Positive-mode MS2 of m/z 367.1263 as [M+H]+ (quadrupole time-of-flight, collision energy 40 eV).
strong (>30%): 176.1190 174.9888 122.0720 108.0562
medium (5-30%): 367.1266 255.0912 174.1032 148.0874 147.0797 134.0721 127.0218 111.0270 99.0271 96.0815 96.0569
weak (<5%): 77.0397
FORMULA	C16H22N4O2S2
GROUPS	aniline nitrogen; sulfonamide; piperidine; thiophene; pyrimidine
SMILES	c1(CC)ccc(S(=O)(=O)NCC2CCN(c3ncccn3)CC2)s1
